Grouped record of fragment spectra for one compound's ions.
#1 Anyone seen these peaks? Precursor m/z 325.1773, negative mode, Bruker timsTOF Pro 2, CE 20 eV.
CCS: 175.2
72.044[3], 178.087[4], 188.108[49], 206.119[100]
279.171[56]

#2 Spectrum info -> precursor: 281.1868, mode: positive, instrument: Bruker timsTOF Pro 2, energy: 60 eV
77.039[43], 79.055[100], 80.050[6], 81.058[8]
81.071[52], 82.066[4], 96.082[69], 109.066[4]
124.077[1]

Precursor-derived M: 280.1791 from 325.1773 as [M+HCOO]-; 280.1795 from 281.1868 as [M+H]+.
1. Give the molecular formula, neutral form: C15H24N2O3
2. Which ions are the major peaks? from the [M+HCOO]- precursor, 279.171 C15H23N2O3-, 206.119 C12H16NO2-, 188.108 C12H14NO-, 178.087 C10H12NO2-, 72.044 C3H6NO-
3. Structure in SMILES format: CNC(=O)CC1(O)CCCN(C(=O)C(C)=C2CCC2)C1
